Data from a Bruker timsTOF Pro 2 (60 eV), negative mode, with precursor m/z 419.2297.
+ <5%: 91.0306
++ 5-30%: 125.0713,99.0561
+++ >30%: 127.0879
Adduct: [M+HCOO]-
Formula: C20H30N4O3
Smiles: O(C)c1cccc(C(CNC(=O)N2CCCC2C(=O)NC)N2CCCC2)c1
